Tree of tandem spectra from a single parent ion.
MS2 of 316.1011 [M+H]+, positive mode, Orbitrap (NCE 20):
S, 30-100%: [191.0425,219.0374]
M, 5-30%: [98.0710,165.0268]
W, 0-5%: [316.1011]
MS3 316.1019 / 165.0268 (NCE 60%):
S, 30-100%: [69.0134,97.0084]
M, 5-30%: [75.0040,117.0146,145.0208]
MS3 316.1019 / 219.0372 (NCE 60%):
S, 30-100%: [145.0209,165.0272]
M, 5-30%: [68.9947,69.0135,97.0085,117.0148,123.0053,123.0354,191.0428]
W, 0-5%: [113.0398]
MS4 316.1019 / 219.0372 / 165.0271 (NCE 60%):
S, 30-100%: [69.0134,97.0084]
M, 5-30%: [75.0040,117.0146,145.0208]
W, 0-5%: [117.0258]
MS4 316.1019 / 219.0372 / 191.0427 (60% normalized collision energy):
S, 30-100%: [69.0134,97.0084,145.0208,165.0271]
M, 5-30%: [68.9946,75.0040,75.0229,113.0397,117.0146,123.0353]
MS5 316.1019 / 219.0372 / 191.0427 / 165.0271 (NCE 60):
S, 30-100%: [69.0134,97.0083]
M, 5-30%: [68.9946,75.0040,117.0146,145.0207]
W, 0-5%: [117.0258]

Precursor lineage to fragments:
C12H13F3N5O2+, minus C7H9N3O gives C5H4F3N2O+
C12H13F3N5O2+, minus C4H7N3 gives C8H6F3N2O2+, minus C3H2O gives C5H4F3N2O+
C12H13F3N5O2+, minus C4H7N3 gives C8H6F3N2O2+, minus CO gives C7H6F3N2O+, minus C2H2 gives C5H4F3N2O+
Formula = C12H12F3N5O2
Smiles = CC(C(=O)Nc1cnn(C)c1)n1nc(C(F)(F)F)ccc1=O
